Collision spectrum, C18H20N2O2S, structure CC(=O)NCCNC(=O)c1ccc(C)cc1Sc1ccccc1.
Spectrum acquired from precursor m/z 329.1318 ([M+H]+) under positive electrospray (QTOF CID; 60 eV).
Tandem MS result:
m_z: [139.0552,152.0633,165.0704,183.0271,184.0349,197.0427,198.0500,212.0299,227.0533]
intensity: [27,37,44,33,1000,90,47,95,111]
annotation: [null,null,null,"C12H7S+","C12H8S+","C13H9S+","C13H10S+","C13H8OS+","C14H11OS+"]
